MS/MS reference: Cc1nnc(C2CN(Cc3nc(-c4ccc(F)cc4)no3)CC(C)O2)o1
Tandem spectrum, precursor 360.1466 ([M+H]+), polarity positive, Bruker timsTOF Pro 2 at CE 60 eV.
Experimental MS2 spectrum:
[(83.0613,3) C4H7N2+,(84.0455,4) C4H6NO+,(84.0818,13) C5H10N+,(98.0609,3) C5H8NO+,(99.0558,6) C4H7N2O+,(111.0561,26),(112.0764,100) C6H10NO+,(140.0716,2)]
CCS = 178.6
